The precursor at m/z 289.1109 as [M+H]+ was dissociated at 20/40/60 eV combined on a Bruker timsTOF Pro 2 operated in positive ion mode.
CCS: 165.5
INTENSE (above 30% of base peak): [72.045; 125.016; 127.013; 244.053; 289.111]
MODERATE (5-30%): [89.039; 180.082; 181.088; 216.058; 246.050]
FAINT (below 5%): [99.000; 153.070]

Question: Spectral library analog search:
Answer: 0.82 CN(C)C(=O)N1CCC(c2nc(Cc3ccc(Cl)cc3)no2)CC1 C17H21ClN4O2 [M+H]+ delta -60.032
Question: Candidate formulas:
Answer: C16H17ClN2O (+2.4 ppm), C14H22ClO2P (-3.4 ppm), C6H18ClFN8S (-4.0 ppm), C13H21ClN2OS (-9.3 ppm); 38 CHNOPSFCl formulas within 10 ppm
Question: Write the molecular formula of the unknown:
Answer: C16H17ClN2O
Question: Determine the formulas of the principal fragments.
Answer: 244.053 C14H11ClNO+; 125.016 C7H6Cl+; 72.045 C3H6NO+
Question: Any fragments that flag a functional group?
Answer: 125.016 = chlorobenzyl
Question: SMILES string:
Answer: CN(C)C(=O)c1cccc(NCc2ccccc2Cl)c1
Question: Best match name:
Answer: 3-{[(2-chlorophenyl)methyl]amino}-N,N-dimethylbenzamide
